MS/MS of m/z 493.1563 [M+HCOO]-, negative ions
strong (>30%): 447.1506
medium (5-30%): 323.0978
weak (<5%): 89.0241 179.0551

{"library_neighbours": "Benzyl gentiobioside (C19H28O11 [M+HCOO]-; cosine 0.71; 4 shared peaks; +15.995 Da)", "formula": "C19H28O12", "precursor_ion": "C20H29O14-", "fragments": "447.1506 C19H27O12-, 323.0978 C12H19O10-", "class": "Organic oxygen compounds > Organooxygen compounds", "smiles": "Cc1cc(O)cc(OC2OC(COC3OC(CO)C(O)C(O)C3O)C(O)C(O)C2O)c1", "name": "Orcinol gentiobioside", "reported_from": "Curculigo orchioides, Curculigo breviscapa", "instrument": "Orbitrap ID-X", "collision_energy": "NCE 15"}
